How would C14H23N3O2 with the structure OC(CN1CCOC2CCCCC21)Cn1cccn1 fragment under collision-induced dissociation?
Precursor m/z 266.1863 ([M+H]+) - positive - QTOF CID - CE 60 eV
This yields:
ions = {69.045: (46, "C3H5N2+"), 79.055: (5, "C6H7+"), 80.050: (11, "C5H6N+"), 81.045: (82, "C4H5N2+"), 95.061: (13, "C5H7N2+"), 100.076: (4, "C5H10NO+"), 107.061: (27, "C6H7N2+"), 125.072: (100, "C6H9N2O+")}
Ion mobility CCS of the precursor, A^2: 156.7
